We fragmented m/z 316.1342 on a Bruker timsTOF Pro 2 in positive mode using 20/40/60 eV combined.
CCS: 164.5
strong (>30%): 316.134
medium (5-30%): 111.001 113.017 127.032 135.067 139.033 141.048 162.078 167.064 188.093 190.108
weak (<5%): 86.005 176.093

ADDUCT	[M+H]+
FORMULA	C14H17N7S
SMILES	Cc1nnc2ccc(N3CCCN(c4nccs4)CC3)nn12
